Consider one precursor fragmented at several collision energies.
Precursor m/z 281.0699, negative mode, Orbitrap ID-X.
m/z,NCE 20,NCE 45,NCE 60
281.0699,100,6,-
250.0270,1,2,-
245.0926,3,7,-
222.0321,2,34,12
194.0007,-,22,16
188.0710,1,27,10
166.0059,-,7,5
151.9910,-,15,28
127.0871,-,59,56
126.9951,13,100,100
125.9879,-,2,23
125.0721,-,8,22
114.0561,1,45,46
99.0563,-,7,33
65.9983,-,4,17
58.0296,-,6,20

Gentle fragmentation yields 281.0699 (C13H14ClN2O3-) as the main ion, while stronger fragmentation makes 126.9951 (C6H4ClO-) the main ion.
{"adduct": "[M-H]-", "fragments": "222.0321 C11H9ClNO2-; 194.0007 C9H5ClNO2-; 188.0710 C11H10NO2-; 151.9910 C7H3ClNO-; 127.0871 C6H11N2O-; 126.9951 C6H4ClO-; 125.9879 C6H3ClO-; 125.0721 C6H9N2O-", "formula": "C13H15ClN2O3", "smiles": "C(=O)(c1ccc(O)c(Cl)c1)N1CCCC1C(=O)NC"}
